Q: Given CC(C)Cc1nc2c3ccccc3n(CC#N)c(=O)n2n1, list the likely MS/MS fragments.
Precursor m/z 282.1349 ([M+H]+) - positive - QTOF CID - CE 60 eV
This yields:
Big peaks (30-100%): [103.0424, 145.0404, 200.0705 [C10H8N4O+]]
Mid-size peaks (5-30%): [76.0312, 117.0454, 118.0528, 131.0373, 143.0609, 159.0431, 213.0778 [C11H9N4O+], 227.0935 [C12H11N4O+]]
